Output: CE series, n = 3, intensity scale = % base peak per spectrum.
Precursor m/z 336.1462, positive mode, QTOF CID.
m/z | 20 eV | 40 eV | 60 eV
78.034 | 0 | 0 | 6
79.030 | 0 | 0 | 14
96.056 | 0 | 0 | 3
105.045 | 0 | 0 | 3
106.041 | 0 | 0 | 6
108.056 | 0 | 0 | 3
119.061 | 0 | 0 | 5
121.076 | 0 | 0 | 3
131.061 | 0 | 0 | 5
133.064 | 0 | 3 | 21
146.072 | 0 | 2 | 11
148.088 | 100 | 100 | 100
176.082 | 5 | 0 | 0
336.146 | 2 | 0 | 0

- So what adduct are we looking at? [M+H]+
- Proposed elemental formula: C18H17N5O2
- Best-matching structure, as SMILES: c1cnc(N2CCCC2c2nc(-c3ccc4c(c3)CCO4)no2)nc1
- What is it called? 2-{2-[3-(2,3-dihydro-1-benzofuran-5-yl)-1,2,4-oxadiazol-5-yl]pyrrolidin-1-yl}pyrimidine
